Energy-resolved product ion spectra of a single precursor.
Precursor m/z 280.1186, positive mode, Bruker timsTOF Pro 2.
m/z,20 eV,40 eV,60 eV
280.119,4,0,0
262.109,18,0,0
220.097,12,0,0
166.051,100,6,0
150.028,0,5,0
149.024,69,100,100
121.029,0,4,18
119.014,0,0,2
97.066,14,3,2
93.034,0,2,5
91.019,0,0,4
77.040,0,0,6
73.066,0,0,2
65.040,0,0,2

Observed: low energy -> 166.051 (C8H8NO3+) base peak; high energy -> 149.024 (C8H5O3+) base peak.
ADDUCT: [M+H]+
FORMULA: C14H17NO5
SMILES: CCC(C)(CC(=O)O)NC(=O)c1cccc2c1OCO2
NAME: 3-[(1,3-dioxaindan-4-yl)formamido]-3-methylpentanoic acid
